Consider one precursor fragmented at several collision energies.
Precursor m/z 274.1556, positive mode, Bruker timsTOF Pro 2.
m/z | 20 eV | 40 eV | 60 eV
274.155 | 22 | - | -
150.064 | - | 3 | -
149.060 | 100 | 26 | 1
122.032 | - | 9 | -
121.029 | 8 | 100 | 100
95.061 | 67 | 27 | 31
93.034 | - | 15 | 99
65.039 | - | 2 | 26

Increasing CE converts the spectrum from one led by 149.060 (C9H9O2+) to one led by 121.029 (C7H5O2+).
Adduct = [M+H]+
Formula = C15H19N3O2
Smiles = CCOc1ccc(C(=O)N(C)Cc2nccn2C)cc1
